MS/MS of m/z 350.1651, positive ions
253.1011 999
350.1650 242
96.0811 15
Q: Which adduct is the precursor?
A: [M+H]+
Q: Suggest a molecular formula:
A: C16H23N5O2S
Q: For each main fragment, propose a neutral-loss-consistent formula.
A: 253.1011 C12H17N2O2S+
Q: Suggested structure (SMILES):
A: CCOC(=O)c1csc(C2CCN(Cc3nnc(C)n3C)CC2)n1
Q: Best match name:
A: ethyl 2-{1-[(4,5-dimethyl-4H-1,2,4-triazol-3-yl)methyl]piperidin-4-yl}-1,3-thiazole-4-carboxylate
Q: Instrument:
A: Bruker timsTOF Pro 2
Q: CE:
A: 20 eV
Q: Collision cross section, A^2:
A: 180.4
